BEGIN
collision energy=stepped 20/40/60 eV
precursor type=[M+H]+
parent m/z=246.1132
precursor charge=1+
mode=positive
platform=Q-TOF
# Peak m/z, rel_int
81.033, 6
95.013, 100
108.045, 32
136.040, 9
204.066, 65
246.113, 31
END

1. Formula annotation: C14H15NO3
2. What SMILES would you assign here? c1occc1C(=O)Nc1ccc(OC(C)C)cc1
